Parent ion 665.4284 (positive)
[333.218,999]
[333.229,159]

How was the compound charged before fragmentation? [2M+H]+. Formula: C19H28N2O3. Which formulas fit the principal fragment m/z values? 333.218 C19H29N2O3+. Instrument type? Bruker timsTOF Pro 2. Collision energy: 20 eV. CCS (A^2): 264.3.
